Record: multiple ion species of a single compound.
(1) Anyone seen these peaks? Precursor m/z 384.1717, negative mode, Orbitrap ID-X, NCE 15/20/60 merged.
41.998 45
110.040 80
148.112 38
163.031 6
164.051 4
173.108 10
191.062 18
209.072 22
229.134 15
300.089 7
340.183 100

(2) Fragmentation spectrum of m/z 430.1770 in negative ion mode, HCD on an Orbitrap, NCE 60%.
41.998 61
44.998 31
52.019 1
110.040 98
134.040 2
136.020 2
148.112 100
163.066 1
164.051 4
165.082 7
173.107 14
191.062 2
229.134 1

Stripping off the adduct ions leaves 385.1790 from 384.1717 as [M-H]-; 385.1788 from 430.1770 as [M+HCOO]-.
FORMULA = C21H24FN3O3
FRAGMENTS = from the [M-H]- precursor, 340.183 C20H23FN3O-; 229.134 C14H17N2O-; 148.112 C10H14N-; 110.040 C6H5FN-; 41.998 CNO-
SMILES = CC(C)(C)c1ccc(NC(=O)NCC2CN(c3ccc(F)cc3)C(=O)O2)cc1
